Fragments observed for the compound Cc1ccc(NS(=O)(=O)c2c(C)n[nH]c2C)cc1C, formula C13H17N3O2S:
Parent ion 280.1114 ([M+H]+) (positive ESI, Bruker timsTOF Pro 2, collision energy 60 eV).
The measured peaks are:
peak 106.066 1.000 = C7H8N+, peak 120.082 0.728 = C8H10N+, peak 95.061 0.695 = C5H7N2+, peak 96.069 0.633 = C5H8N2+, peak 77.039 0.202 = C6H5+, peak 81.045 0.124 = C4H5N2+, peak 91.055 0.104 = C7H7+, peak 79.055 0.056, peak 93.070 0.056 = C7H9+, peak 103.055 0.042 = C8H7+, peak 65.039 0.038, peak 80.050 0.030 = C5H6N+, peak 68.050 0.022, peak 93.057 0.021
